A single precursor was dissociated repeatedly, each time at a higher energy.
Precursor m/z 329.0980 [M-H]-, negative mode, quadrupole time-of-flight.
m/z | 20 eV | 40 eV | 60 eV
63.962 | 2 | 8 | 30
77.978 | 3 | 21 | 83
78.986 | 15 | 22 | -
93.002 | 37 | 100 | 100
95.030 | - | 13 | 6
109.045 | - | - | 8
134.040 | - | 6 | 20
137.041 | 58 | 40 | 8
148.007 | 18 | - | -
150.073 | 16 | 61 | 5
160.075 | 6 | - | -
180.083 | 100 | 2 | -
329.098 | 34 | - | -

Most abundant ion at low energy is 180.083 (C10H11FNO-); at high energy it is 93.002 (C2H5O2S-).
Which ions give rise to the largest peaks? 180.083 C10H11FNO-, 150.073 C9H9FN-, 148.007 C4H6NO3S-, 137.041 C8H6FO-, 134.040 C8H5FN-, 95.030 C6H4F-, 93.002 C2H5O2S-, 78.986 CH3O2S-
State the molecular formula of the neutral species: C14H19FN2O4S
Any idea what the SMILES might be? O=S(C)(=O)CCNC(=O)N1CCOC(c2cccc(F)c2)C1
